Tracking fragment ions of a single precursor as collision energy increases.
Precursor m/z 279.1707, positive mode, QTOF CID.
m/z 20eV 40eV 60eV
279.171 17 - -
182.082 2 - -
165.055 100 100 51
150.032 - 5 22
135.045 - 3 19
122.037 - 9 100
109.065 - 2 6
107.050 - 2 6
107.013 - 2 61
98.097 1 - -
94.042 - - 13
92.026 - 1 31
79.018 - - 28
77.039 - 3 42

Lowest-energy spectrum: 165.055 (C9H9O3+) on top. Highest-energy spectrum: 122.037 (C7H6O2+) on top.
What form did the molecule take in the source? [M+H]+
Q: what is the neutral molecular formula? C15H22N2O3
Resolved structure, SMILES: COc1ccc(C(=O)NC2CCNCC2C)c(OC)c1
